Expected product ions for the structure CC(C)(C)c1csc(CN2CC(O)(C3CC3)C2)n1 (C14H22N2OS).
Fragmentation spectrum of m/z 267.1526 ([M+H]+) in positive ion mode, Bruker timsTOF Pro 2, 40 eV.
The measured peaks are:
# INTENSE (above 30% of base peak)
96.0810, 126.0917, 154.0691
# MODERATE (5-30%)
77.0385, 79.0540, 81.0573, 83.0492, 93.0698, 94.0652, 98.0967, 99.0264, 108.0815, 113.0420, 127.0547, 139.0451, 142.0688
# FAINT (below 5%)
68.0492, 80.0490, 121.0880
CCS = 166.6
